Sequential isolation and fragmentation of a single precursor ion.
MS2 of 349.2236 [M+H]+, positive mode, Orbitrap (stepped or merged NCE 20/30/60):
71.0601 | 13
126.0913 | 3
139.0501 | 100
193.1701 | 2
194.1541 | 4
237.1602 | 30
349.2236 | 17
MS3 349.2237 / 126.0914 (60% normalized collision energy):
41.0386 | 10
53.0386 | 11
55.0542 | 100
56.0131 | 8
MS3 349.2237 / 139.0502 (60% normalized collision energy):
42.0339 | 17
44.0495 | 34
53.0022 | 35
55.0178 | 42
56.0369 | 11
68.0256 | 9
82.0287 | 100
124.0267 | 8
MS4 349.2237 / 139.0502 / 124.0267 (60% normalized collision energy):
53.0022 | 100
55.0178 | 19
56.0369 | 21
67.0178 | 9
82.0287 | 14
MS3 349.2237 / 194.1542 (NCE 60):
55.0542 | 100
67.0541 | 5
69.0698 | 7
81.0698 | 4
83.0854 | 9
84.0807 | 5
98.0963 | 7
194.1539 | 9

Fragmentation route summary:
C18H29N4O3+, minus C11H17N3O2 gives C7H12NO+
C18H29N4O3+, minus C12H22N2O gives C6H7N2O2+, minus CH3 gives C5H4N2O2+
C18H29N4O3+, minus C6H9N3O2 gives C12H20NO+
Best-fit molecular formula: C18H28N4O3. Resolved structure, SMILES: COc1nn(C)cc1C(=O)N1CCC(C(=O)N2CCCC(C)C2)CC1.
